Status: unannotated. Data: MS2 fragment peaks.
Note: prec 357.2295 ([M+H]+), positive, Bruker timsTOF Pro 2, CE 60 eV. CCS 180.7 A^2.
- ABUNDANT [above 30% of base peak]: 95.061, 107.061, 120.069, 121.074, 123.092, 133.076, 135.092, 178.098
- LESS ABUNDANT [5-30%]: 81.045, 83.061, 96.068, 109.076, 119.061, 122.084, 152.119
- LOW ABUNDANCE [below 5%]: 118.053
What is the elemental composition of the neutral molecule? C20H28N4O2. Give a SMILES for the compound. CCCOc1cccc(CCNC(=O)N2CCC(c3nccn3C)C2)c1.
